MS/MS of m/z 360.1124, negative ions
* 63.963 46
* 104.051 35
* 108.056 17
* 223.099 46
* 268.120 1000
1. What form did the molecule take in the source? [M-H]-
2. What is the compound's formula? C16H19N5O3S
3. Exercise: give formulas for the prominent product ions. 268.120 C14H14N5O-; 223.099 C13H11N4-; 63.963 O2S-
4. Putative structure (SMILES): n1nc2n(c1CNC(=O)c1cccc(N3CCCS3(=O)=O)c1)CCC2
5. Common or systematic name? 3-(1,1-dioxo-1lambda6,2-thiazolidin-2-yl)-N-({5H,6H,7H-pyrrolo[2,1-c][1,2,4]triazol-3-yl}methyl)benzamide
6. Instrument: Bruker timsTOF Pro 2
7. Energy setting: 40 eV
8. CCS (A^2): 191.4
